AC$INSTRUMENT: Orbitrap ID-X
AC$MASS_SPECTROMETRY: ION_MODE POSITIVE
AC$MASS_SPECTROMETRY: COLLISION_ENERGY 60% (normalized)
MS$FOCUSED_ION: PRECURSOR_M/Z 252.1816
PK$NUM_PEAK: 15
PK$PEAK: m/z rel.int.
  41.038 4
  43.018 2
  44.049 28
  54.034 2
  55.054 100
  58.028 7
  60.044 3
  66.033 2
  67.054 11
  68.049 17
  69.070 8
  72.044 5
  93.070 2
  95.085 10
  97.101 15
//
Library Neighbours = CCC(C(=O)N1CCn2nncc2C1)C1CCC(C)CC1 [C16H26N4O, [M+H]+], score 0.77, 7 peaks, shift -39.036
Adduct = [M+H]+
Neutral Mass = 251.1746
Formula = C12H21N5O
Fragments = 68.049 C4H6N+; 55.054 C4H7+; 44.049 C2H6N+
Groups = amide, primary amine
Smiles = NCc1cn(CC(=O)NCC2CCCCC2)nn1
